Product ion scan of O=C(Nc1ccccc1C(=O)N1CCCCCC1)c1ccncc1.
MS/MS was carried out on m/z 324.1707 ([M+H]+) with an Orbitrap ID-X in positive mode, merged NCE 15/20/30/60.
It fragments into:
**ABUNDANT (>30%)** 225.0659 [C13H9N2O2+]
**LESS ABUNDANT (5-30%)** 100.1119 [C6H14N+] 106.0286 [C6H4NO+] 197.0709 [C12H9N2O+] 324.1705 [C19H22N3O2+]
**LOW ABUNDANCE (<5%)** 146.0237 [C8H4NO2+]
